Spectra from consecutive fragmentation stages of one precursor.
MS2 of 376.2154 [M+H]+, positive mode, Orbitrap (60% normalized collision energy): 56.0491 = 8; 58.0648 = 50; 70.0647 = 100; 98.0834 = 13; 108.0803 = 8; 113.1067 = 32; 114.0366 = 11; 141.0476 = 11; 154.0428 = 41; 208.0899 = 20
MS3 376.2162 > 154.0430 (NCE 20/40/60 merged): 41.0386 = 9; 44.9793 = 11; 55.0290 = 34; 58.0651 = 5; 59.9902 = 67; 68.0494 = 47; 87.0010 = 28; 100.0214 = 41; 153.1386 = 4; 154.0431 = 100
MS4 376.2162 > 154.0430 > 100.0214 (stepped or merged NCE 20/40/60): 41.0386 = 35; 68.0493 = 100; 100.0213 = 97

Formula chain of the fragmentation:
C19H30N5OS+ -(C13H22N2O)-> C6H8N3S+ -(C2H2N2)-> C4H6NS+
formula	C19H29N5OS
smiles	CN1CCN(CC#CCOC2CCN(c3nc(C4CC4)ns3)CC2)CC1
